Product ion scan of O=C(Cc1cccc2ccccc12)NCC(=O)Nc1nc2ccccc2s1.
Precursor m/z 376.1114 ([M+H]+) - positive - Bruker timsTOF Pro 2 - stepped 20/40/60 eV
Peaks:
109.011 / 3.0 | 124.022 / 3.2 | 141.070 / 20.3 | 151.033 / 100.0 | 153.029 / 5.1 | 153.070 / 3.1 | 170.097 / 4.4 | 376.111 / 2.9
